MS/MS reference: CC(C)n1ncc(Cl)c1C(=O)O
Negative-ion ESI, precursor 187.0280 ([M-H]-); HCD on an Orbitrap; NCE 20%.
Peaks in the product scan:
productMz=73.9798 height=2, productMz=100.9907 height=100 annotation=C3H2ClN2-, productMz=116.0268 height=9,
productMz=143.0376 height=28 annotation=C6H8ClN2-
